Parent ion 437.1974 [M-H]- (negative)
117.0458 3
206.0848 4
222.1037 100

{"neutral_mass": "438.2056", "formula": "C27H26N4O2", "precursor_ion": "C27H25N4O2-", "fragments": "222.1037 C14H12N3-; 206.0848 C14H10N2-; 117.0458 C7H5N2-", "smiles": "COCCn1cc(CC(=O)NC(c2ccccc2)c2nc3ccccc3[nH]2)c2ccccc21", "name": "N-[1H-benzimidazol-2-yl(phenyl)methyl]-2-[1-(2-methoxyethyl)-1H-indol-3-yl]acetamide", "instrument": "Orbitrap ID-X", "collision_energy": "NCE 45"}
